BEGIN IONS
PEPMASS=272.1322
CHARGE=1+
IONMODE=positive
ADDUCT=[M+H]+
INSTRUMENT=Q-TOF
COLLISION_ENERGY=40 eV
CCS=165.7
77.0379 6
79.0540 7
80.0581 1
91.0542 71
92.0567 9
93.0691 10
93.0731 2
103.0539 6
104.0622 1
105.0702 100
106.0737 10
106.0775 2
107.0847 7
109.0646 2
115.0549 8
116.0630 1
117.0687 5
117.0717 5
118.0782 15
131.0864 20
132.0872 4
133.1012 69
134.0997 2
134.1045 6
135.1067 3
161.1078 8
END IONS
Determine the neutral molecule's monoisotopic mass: 271.1242
Candidate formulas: C13H21NO3S (+2.6 ppm), C11H23F2NS2 (+3.4 ppm), C9H20F2N3O2P (-4.4 ppm), C9H21NO8 (-6.6 ppm), C10H19F2NO5 (+6.6 ppm); 15 CHNOPSFCl formulas within 10 ppm
What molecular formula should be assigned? C13H21NO3S
Telltale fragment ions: 77.0379 = phenyl
Which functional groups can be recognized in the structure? alcohol, sulfonamide, benzene ring
Report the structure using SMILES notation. CC(O)CNS(=O)(=O)c1ccc(C(C)(C)C)cc1
